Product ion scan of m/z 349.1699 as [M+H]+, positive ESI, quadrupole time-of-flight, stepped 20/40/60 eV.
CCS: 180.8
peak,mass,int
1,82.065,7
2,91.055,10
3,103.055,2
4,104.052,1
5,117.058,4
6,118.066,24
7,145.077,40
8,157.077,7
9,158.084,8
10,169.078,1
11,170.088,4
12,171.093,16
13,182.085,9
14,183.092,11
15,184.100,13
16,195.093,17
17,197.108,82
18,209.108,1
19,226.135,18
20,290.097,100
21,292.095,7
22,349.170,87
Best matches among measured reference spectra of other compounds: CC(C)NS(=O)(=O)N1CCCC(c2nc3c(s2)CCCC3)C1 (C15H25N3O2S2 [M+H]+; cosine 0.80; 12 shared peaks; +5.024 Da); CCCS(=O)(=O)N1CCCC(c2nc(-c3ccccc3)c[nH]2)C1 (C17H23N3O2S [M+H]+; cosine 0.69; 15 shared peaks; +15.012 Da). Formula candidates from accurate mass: C17H24N4O2S (+1.8 ppm), C10H25FN4O8 (-8.7 ppm), C14H26Cl2N6 (+8.7 ppm), C14H20N8O3 (-9.2 ppm); 58 CHNOPSFCl formulas within 10 ppm. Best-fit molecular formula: C17H24N4O2S. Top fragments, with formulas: 290.097 C14H16N3O2S+, 226.135 C14H16N3+, 197.108 C13H13N2+, 195.093 C13H11N2+, 184.100 C12H12N2+, 171.093 C11H11N2+, 145.077 C9H9N2+, 118.066 C8H8N+. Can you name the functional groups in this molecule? sulfonamide, benzene ring, piperidine, imidazole. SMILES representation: CCN(C)S(=O)(=O)N1CCCC(c2nc(-c3ccccc3)c[nH]2)C1. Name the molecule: N-ethyl-N-methyl-3-(4-phenyl-1H-imidazol-2-yl)piperidine-1-sulfonamide.
